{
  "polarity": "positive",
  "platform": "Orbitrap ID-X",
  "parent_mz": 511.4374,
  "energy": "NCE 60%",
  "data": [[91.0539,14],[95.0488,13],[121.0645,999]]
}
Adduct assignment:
[M]+
Identify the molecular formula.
C32H55N4O+
Compound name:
thonzonium
Which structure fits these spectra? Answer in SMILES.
CCCCCCCCCCCCCCCC[N+](C)(C)CCN(Cc1ccc(OC)cc1)c1ncccn1
